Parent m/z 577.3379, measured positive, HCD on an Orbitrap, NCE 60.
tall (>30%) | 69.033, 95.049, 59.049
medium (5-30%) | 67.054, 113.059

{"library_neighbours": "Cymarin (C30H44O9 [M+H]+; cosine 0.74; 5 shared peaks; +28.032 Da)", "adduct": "[M+H]+", "neutral_mass": "576.3298", "candidate_formulas": "C32H48O9 (+1.4 ppm), C29H54ClN2O3PS (+4.3 ppm), C26H44ClF3N8O (+4.8 ppm); 137 CHNOPSFCl formulas within 5 ppm", "formula": "C32H48O9", "np_class": "Terpenoids; Steroids; Cardenolides", "groups": "ester; lactone; alcohol; methoxy; steroid-type tetracycle", "smiles": "COC1CC(OC2CCC3(C)C(CCC4C3CCC3(C)C(C5=CC(=O)OC5)C(OC(C)=O)CC43O)C2)OC(C)C1O", "name": "Oleandrin"}
